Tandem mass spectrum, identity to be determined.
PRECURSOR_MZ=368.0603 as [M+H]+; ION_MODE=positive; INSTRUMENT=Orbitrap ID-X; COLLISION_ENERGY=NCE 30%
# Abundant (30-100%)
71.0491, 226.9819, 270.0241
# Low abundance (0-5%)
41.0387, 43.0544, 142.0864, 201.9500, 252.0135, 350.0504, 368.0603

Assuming [M+H]+, subtracting the adduct gives 368.0603 - 1.0073 = 367.0530 Da for the neutral.
Allowing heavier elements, C15H18BrN3O3 fits at -0.4 ppm (RDBE 8).
Fragment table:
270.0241 C10H13BrN3O+, loss of C5H6O2
226.9819 C8H8BrN2O+, loss of C7H11NO2
71.0491 C4H7O+, loss of C11H12BrN3O2
Answer: C15H18BrN3O3, O=C(c1ccc(Br)cn1)N1CCN(C(=O)C2CCCO2)CC1
